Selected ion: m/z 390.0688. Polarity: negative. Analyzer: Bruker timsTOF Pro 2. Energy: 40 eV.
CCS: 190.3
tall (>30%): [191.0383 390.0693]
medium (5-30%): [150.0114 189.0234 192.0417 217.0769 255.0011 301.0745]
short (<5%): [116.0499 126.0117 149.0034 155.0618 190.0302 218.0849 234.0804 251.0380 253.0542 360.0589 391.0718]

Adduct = [M-H]-
Formula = C18H18ClN3O3S
Name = 1-(2-chlorophenyl)-N-[2-(methoxymethyl)phenyl]-5-methyl-1H-pyrazole-4-sulfonamide
Smiles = c1(C)c(S(=O)(=O)Nc2ccccc2COC)cnn1-c1ccccc1Cl
